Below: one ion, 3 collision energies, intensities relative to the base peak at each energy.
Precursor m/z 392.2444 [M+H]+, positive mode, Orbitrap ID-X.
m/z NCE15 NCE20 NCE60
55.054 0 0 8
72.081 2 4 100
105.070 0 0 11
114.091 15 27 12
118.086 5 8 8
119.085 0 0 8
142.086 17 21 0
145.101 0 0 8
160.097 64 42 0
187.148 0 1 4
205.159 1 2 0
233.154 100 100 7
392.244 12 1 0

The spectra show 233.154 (C15H21O2+) as the strongest signal at low energy, with 72.081 (C4H10N+) taking its place at high energy.
Molecular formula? C22H33NO5
Natural-product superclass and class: Terpenoids / Sesquiterpenoids
Tentative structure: CC(=O)NC(C(=O)OC1CCC(C)(C)C2CC=C3C(=O)OCC3C12C)C(C)C
Chemical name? Berkedrimane A
